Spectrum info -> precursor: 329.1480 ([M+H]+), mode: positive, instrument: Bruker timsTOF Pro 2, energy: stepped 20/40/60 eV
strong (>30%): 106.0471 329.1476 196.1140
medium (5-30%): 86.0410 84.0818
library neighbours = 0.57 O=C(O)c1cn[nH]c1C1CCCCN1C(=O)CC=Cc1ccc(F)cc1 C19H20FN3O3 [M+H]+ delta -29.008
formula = C16H19F3N2O2
groups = amide; secondary amine; benzene ring; piperidine; pyrrolidine; aryl fluoride
smiles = O=C(C1CC(F)(F)CN1)N1CCC(Oc2cccc(F)c2)CC1
